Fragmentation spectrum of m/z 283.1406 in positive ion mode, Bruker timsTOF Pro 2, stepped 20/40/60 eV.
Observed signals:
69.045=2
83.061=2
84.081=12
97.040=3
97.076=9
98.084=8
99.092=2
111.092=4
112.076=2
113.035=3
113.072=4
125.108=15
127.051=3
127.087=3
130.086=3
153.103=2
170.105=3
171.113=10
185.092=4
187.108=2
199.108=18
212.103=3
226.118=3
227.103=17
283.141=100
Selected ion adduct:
[M+H]+
Molecule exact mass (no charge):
282.1328
Precursor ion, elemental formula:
C12H19N4O4+
Q: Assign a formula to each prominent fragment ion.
199.108 C9H15N2O3+; 171.113 C8H15N2O2+; 125.108 C7H13N2+; 97.076 C5H9N2+; 84.081 C5H10N+
What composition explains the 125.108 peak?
C7H13N2+
Interpret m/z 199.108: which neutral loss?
C3H4N2O
Predicted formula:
C12H18N4O4
Total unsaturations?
6
Functional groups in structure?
amide; lactam
Exam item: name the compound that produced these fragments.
3-methyl-4-{2-[(3-methyl-1,2,4-oxadiazol-5-yl)methoxy]acetyl}-1,4-diazepan-2-one
Identify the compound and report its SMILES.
Cc1noc(COCC(=O)N2CCCNC(=O)C2C)n1
